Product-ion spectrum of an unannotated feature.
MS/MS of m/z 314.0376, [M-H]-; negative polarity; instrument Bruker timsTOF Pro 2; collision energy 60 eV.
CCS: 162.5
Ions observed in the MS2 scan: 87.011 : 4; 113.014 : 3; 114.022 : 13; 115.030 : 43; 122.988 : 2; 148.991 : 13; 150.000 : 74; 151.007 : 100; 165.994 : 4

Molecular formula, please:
C12H14ClN3O3S
Please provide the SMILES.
C=CC(COC)NS(=O)(=O)c1c[nH]c2ncc(Cl)cc12
